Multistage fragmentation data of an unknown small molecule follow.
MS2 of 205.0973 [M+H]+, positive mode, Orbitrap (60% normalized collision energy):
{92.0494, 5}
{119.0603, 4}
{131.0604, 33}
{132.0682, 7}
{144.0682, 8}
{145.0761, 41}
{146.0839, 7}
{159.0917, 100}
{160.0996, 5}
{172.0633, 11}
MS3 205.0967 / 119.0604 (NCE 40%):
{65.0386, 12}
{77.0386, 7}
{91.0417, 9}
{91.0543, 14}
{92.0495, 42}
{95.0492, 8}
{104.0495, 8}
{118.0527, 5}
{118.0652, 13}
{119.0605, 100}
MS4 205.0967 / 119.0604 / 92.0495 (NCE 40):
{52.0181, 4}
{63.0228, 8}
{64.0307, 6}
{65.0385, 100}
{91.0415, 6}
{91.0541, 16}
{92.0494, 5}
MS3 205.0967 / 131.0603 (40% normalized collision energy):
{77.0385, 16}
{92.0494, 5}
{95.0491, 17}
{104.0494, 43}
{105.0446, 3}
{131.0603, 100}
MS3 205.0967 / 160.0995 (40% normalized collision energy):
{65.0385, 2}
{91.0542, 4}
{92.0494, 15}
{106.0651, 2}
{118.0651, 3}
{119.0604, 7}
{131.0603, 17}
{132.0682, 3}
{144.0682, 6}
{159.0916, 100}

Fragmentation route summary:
C11H13N2O2+, minus C4H6O2 gives C7H7N2+, minus CHN gives C6H6N+
C11H13N2O2+, minus C3H6O2 gives C8H7N2+
C11H13N2O2+, minus CHO2 gives C10H12N2+
1. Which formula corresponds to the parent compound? C11H12N2O2
2. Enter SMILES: CCc1nc2ccccc2n1CC(=O)O
